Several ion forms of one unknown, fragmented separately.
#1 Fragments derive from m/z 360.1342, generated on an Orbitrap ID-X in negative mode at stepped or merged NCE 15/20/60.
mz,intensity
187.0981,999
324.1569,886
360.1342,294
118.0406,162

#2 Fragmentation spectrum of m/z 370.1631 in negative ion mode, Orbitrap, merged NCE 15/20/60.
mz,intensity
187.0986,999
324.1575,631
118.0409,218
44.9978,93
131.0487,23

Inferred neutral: 325.1648 from 360.1342 as [M+Cl]-; 325.1649 from 370.1631 as [M+HCOO]-
1. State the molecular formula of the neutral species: C16H19N7O
2. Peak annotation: from the [M+HCOO]- precursor, 324.1575 C16H18N7O-, 187.0986 C10H11N4-, 118.0409 C6H4N3-
3. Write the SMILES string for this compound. CCn1cc(NC(=O)N2CCN(c3ccc(C#N)cn3)CC2)cn1
